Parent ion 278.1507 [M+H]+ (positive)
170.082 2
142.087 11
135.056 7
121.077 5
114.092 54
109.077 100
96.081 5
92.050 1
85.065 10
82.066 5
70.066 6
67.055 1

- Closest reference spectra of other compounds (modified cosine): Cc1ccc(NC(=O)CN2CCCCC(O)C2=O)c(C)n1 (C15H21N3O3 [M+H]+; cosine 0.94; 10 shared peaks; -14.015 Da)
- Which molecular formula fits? C14H19N3O3
- Precursor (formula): C14H20N3O3+
- Product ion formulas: 142.087 C7H12NO2+, 135.056 C7H7N2O+, 114.092 C6H12NO+, 109.077 C6H9N2+, 85.065 C5H9O+
- What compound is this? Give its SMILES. Cc1ncccc1NC(=O)CN1CCCCC(O)C1=O
- Instrument: Bruker timsTOF Pro 2
- Which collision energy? 40 eV
